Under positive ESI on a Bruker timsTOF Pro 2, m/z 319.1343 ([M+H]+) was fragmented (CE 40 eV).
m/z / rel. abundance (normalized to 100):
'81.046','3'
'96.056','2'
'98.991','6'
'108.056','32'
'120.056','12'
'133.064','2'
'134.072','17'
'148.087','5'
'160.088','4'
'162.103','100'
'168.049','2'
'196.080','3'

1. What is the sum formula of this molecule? C14H18N6OS
2. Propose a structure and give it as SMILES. Cc1nnsc1C(=O)N(C)CC1CCCN1c1cccnn1
3. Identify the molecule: N,4-dimethyl-N-{[1-(pyridazin-3-yl)pyrrolidin-2-yl]methyl}-1,2,3-thiadiazole-5-carboxamide
